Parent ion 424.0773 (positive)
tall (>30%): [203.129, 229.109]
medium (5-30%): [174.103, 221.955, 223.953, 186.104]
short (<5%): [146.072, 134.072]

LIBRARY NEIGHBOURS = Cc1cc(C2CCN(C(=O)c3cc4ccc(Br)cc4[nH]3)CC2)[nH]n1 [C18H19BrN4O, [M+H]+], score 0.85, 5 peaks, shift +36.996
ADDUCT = [M+H]+
FORMULA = C20H18BrN5O
FRAGMENTS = 229.109 C12H13N4O+; 221.955 C9H5BrNO+; 203.129 C11H15N4+; 186.104 C11H12N3+; 174.103 C10H12N3+
SMILES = c12ccc(Br)cc1cc(C(=O)N1CCCC(c3nnc4ccccn34)C1)[nH]2
NAME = 5-bromo-2-(3-{[1,2,4]triazolo[4,3-a]pyridin-3-yl}piperidine-1-carbonyl)-1H-indole
INSTRUMENT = Bruker timsTOF Pro 2
COLLISION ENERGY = 40 eV
CCS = 196.7
